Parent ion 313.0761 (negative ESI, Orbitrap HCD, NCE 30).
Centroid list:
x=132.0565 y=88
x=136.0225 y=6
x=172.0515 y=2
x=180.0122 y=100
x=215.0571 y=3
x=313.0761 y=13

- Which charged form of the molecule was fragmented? [M-H]-
- Theoretical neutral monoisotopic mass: 314.0837
- What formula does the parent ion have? C15H13N4O2S-
- Interpreted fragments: 180.0122 C8H6NO2S-, 136.0225 C7H6NS-, 132.0565 C7H6N3-
- Label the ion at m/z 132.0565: C7H6N3-
- Precursor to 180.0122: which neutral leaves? C7H7N3
- Suggest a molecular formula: C15H14N4O2S
- how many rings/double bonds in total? 11
- Predicted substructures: amide, benzene ring, thiophene, imidazole
- Deduced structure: Cc1ccsc1C(=O)NCC(=O)Nc1nc2ccccc2[nH]1
- What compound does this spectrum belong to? N-(1H-1,3-BENZODIAZOL-2-YL)-2-[(3-METHYLTHIOPHEN-2-YL)FORMAMIDO]ACETAMIDE
